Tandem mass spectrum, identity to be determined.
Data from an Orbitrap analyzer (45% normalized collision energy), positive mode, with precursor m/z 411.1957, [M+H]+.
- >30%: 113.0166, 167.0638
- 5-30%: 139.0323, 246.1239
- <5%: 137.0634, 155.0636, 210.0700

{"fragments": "167.0638 C8H11N2S+; 139.0323 C6H7N2S+; 113.0166 C4H5N2S+", "formula": "C21H26N6OS", "rdbe": "12", "groups": "amide; aniline nitrogen; benzene ring; piperidine; thiazole", "smiles": "Cc1nc(C(=O)NC2CCN(c3nccs3)CC2)nn1-c1ccccc1C(C)C"}
